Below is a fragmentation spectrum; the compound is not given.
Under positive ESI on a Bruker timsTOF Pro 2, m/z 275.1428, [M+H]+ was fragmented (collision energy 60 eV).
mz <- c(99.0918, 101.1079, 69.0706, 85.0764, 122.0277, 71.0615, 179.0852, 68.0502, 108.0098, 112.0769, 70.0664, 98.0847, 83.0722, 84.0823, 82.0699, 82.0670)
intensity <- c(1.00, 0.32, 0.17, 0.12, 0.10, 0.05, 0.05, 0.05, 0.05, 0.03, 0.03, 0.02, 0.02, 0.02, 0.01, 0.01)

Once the [M+H]+ adduct is accounted for, M = 275.1428 - 1.0073 = 274.1355 Da.
Formula: C12H22N2O3S, +1.5 ppm, RDBE 3 (one of 18 candidates at 10 ppm).
Candidate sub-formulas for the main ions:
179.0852 C6H15N2O2S+, loss of C6H8O
122.0277 C3H8NO2S+, loss of C9H15NO
101.1079 C5H13N2+, loss of C7H10O3S
99.0918 C5H11N2+, loss of C7H12O3S
69.0706 C5H9+, loss of C7H14N2O3S
68.0502 C4H6N+, loss of C8H17NO3S
These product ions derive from C1CCC(C(=O)N2CCCN(S(C)(=O)=O)CC2)C1, molecular formula C12H22N2O3S.
